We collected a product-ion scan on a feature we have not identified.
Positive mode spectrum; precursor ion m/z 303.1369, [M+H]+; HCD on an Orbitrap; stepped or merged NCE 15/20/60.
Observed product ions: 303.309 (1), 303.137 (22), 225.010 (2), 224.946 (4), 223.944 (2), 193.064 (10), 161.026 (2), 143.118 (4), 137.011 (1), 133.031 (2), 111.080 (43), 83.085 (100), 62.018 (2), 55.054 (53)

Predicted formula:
C13H22N2O4S
Annotation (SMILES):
C(=O)(NNC(=O)CC1CCS(=O)(=O)C1)C1CCCCC1
